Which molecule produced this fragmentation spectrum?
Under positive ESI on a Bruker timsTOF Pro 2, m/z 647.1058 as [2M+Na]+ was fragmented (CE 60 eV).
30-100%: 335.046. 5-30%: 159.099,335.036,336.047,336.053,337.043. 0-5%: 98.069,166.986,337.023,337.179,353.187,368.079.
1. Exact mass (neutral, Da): 312.0580
2. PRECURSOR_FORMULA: C26H26F2N4NaO8S2+
3. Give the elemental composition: C13H13FN2O4S
4. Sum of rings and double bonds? 8
5. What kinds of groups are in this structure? carboxylic acid, nitrile, sulfonamide, benzene ring, pyrrolidine, aryl fluoride
6. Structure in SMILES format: CC1(C(=O)O)CCN(S(=O)(=O)c2ccc(F)cc2C#N)C1
